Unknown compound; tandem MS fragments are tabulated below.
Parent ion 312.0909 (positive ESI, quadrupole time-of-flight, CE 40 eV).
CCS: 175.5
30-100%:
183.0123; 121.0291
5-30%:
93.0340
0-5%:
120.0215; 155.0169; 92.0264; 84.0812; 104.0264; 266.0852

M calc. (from [M+H]+): 312.0909 - 1.0073 = 311.0836 Da
Mass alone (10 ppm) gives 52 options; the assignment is C14H17NO5S, error +2.8 ppm, RDBE 7.
Product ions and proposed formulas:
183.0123 C8H7O3S+, loss of C6H11NO2
121.0291 C7H5O2+, loss of C7H13NO3S
120.0215 C7H4O2+, loss of C7H14NO3S
93.0340 C6H5O+, loss of C8H13NO4S
Putative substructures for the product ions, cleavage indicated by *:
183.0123 *C(=O)c1ccc(S(C)(=O)=O)cc1
Best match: 1-(4-methanesulfonylbenzoyl)-3-methylpyrrolidine-3-carboxylic acid (C14H17NO5S), SMILES CC1(C(=O)O)CCN(C(=O)c2ccc(S(C)(=O)=O)cc2)C1
